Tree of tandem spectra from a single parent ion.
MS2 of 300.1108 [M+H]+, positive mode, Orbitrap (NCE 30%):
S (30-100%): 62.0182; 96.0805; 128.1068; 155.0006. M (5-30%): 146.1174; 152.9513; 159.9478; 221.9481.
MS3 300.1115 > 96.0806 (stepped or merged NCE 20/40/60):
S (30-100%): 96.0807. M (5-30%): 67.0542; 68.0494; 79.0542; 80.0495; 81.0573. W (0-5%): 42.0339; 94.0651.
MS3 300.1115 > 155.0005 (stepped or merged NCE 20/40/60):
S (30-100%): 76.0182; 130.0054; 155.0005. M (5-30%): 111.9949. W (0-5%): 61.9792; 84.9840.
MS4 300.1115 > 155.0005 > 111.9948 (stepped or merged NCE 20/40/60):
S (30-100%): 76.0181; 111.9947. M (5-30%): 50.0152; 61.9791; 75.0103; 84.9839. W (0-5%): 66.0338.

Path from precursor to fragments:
C13H19ClN3O3+ -(C7H9ClN2O3)-> C6H10N+
C13H19ClN3O3+ -(C7H15NO2)-> C6H4ClN2O+ -(CHNO)-> C5H3ClN+
formula: C13H18ClN3O3
smiles: COCC1(O)CCN(C(=O)Nc2ccc(Cl)cn2)CC1
